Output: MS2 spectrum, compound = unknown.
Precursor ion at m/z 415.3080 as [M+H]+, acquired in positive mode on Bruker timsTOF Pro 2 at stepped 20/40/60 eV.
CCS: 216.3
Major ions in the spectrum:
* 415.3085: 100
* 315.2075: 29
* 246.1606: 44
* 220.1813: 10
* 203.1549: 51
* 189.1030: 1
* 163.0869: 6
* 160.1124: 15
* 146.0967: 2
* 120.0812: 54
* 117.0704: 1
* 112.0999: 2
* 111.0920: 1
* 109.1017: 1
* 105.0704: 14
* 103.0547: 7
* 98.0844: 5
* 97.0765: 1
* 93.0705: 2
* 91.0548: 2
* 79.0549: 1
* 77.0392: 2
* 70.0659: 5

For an [M+H]+ ion, the uncharged species has mass 415.3080 - 1.0073 = 414.3007 Da.
Note: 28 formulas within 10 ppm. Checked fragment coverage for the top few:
C24H38N4O2 +3.0 ppm, 100%
C22H37F3N4 +8.9 ppm, 86%
C20H34N10 +9.5 ppm, 86%
With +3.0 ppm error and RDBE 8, C24H38N4O2 fits the fragments better than the alternatives.
MS2 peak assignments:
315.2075 C19H27N2O2+, loss of C5H12N2
246.1606 C14H20N3O+, loss of C10H19NO
220.1813 C13H22N3+, loss of C11H17NO2
203.1549 C13H19N2+, loss of C11H20N2O2
163.0869 C9H11N2O+, loss of C15H28N2O
160.1124 C11H14N+, loss of C13H25N3O2
120.0812 C8H10N+, loss of C16H29N3O2
105.0704 C8H9+, loss of C16H30N4O2
103.0547 C8H7+, loss of C16H32N4O2
Compound: CN1CCN(CC(NC(=O)NC2CCC3(CCOCC3)CC2)c2ccccc2)CC1; Formula: C24H38N4O2
